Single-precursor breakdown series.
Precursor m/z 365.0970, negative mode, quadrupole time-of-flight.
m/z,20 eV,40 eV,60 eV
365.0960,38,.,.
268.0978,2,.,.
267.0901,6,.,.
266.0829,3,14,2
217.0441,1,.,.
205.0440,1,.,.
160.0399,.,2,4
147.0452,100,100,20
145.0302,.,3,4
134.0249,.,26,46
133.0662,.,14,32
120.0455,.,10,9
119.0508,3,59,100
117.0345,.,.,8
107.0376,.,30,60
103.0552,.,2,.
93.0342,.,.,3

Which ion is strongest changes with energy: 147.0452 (C9H7O2-) at the low end, 119.0508 (C8H7O-) at the high end.
{"adduct": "[M-H]-", "formula": "C20H18N2O3S", "smiles": "O=C(Nc1cccc(OCc2cscn2)c1)C1COc2ccccc2C1"}
